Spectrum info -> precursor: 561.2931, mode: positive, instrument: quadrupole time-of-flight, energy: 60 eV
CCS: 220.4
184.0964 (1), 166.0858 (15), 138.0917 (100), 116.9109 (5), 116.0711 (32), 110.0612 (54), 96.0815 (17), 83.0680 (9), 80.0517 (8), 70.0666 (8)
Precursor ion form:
[2M+H]+
Mass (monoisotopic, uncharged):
280.1423
Suggest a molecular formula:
C14H20N2O4
What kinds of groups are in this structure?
carboxylic acid, amide
Structure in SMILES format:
Cc1noc(C)c1CC(C)C(=O)N(CC(=O)O)C1CC1
Name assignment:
2-{N-cyclopropyl-2-[(3,5-dimethyl-1,2-oxazol-4-yl)methyl]propanamido}acetic acid
